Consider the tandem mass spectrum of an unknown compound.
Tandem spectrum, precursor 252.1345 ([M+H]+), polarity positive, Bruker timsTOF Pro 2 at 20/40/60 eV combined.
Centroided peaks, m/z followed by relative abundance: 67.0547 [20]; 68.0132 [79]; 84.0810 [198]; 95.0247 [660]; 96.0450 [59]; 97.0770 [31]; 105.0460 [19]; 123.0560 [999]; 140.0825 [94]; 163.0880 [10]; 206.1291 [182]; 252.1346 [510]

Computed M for [M+H]+: 252.1345 - 1.0073 = 251.1272
9 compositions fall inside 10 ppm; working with C12H17N3O3 (+0.9 ppm; RDBE 6).
Subformula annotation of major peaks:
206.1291 C11H16N3O+, loss of formic acid (or H2O + CO) (CH2O2)
140.0825 C6H10N3O+, loss of C6H8O2
123.0560 C6H7N2O+, loss of C6H11NO2
96.0450 C5H6NO+, loss of C7H12N2O2
95.0247 C4H3N2O+, loss of C8H15NO2
84.0810 C5H10N+, loss of C7H8N2O3
68.0132 C3H2NO+, loss of C9H16N2O2
The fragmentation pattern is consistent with CCn1cc(C(=O)NC2(C(=O)O)CCCC2)cn1, formula C12H17N3O3.
Exact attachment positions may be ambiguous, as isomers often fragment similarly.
